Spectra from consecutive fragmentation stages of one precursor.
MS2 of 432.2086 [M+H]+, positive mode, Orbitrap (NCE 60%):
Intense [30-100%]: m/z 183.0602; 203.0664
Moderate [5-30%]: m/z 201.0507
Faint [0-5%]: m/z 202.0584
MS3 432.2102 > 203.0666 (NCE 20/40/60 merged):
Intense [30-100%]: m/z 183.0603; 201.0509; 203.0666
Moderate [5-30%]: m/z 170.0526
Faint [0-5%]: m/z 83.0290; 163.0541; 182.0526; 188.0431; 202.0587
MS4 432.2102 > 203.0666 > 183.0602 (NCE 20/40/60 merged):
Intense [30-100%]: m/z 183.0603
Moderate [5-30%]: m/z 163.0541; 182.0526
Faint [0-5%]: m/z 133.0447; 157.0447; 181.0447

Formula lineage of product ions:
C23H28F2N3O3+ -(C10H19N3O3)-> C13H9F2+ -(FH)-> C13H8F+
What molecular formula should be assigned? C23H27F2N3O3. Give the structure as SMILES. CC(C)C(NC(=O)N1CCN(C(c2ccc(F)cc2)c2ccc(F)cc2)CC1)C(=O)O.
